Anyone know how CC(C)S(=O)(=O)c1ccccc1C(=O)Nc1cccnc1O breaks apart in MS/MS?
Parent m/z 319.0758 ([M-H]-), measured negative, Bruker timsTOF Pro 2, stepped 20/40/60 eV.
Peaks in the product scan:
strong (>30%): 109.041
medium (5-30%): 107.017 135.020 141.002 213.067 319.076
weak (<5%): 63.963 108.033
